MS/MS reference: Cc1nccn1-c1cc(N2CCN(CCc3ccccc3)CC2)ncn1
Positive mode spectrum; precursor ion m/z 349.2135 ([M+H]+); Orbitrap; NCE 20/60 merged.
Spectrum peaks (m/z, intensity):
big peaks [above 30% of base peak]: 349.2133 | mid-size peaks [5-30%]: 83.0602 105.0696 176.1055 188.0930 202.1087 203.1165 230.1402 | small peaks [below 5%]: 121.0633 161.0820 257.1509
